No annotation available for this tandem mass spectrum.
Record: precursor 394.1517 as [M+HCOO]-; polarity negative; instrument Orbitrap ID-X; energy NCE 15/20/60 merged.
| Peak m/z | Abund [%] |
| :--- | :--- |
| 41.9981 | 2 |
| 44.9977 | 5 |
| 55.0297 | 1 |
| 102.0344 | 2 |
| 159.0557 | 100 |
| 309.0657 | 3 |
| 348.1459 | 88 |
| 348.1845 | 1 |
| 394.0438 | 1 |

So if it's [M+HCOO]-, the molecule itself is 394.1517 - 44.9982 = 349.1535 Da.
26 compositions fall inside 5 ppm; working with C19H19N5O2 (-1.1 ppm; RDBE 13).
Going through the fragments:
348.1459 C19H18N5O2-, loss of formic acid from the adduct (CH2O2)
159.0557 C9H7N2O-, loss of C11H13N3O3
Confirmed: O=C(Cc1n[nH]c(=O)c2ccccc12)NC1CCN(c2ccccn2)C1 (C19H19N5O2).
